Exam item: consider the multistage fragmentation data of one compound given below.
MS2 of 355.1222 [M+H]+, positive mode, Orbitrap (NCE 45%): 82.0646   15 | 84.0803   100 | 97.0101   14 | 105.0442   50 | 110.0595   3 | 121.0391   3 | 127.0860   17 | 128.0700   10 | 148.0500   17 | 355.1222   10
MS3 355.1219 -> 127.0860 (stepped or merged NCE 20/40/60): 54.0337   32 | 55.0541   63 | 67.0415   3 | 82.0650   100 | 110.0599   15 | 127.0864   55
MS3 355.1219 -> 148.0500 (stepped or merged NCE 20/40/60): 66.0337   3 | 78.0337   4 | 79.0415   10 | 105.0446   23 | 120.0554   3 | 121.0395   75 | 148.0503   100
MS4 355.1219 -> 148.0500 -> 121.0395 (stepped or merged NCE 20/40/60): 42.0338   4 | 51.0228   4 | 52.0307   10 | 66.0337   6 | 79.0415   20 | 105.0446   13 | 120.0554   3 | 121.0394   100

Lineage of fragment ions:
C18H19N4O2S+ -(C11H13NOS)-> C7H6N3O+ -(CHN)-> C6H5N2O+
Formula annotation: C18H18N4O2S. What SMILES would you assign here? O=C(Cc1ccsc1)N1CCCCC1c1nc(-c2ccncc2)no1. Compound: 1-{2-[3-(PYRIDIN-4-YL)-1,2,4-OXADIAZOL-5-YL]PIPERIDIN-1-YL}-2-(THIOPHEN-3-YL)ETHAN-1-ONE.
